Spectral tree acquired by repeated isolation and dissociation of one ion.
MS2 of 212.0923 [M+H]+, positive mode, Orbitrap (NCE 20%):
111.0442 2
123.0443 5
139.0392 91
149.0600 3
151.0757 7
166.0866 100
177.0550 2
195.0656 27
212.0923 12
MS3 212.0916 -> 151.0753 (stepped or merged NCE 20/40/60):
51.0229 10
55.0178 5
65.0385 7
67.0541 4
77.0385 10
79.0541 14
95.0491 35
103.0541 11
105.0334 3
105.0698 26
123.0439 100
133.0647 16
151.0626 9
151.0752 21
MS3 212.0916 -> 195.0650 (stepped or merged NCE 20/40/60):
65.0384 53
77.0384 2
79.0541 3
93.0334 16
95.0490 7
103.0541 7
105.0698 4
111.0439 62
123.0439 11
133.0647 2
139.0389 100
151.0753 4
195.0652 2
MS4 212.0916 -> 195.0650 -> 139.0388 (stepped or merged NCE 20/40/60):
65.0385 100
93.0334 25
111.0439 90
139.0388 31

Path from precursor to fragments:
C10H14NO4+ -(CH3NO2)-> C9H11O2+
C10H14NO4+ -(H3N)-> C10H11O4+ -(C3H4O)-> C7H7O3+
formula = C10H13NO4
smiles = CC(N)(Cc1ccc(O)c(O)c1)C(=O)O
name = methyldopa
